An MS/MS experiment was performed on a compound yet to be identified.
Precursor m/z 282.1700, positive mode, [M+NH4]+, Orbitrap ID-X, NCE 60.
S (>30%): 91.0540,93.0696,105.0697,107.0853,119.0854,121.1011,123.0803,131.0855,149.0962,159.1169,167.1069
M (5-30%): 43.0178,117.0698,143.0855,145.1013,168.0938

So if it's [M+NH4]+, the molecule itself is 282.1700 - 18.0338 = 264.1362 Da.
A 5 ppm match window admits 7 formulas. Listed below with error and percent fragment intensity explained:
C15H20O4 +0.1 ppm, 92%
C8H20N6O2S -2.5 ppm, 15%
C9H21N4O3P +4.0 ppm, 48%
C8H17F5N4 -4.4 ppm, 5%
The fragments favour C15H20O4 (+0.1 ppm; RDBE 6).
Which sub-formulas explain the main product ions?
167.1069 C10H15O2+, loss of C5H9NO2
131.0855 C10H11+, loss of C5H13NO4
123.0803 C8H11O+, loss of C7H13NO3
107.0853 C8H11+, loss of C7H13NO4
105.0697 C8H9+, loss of C7H15NO4
Proposed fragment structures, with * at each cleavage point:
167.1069 *C1CC(C)C2(CCC(=O)C2(*)C)O1
Origin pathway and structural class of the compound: Terpenoids; Sesquiterpenoids
Genus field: Ambrosia
Annotated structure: Ambrosic acid (C15H20O4), C(=O)(O)C(=C)C1CC2(C)C(=O)CCC23OC1CC3C
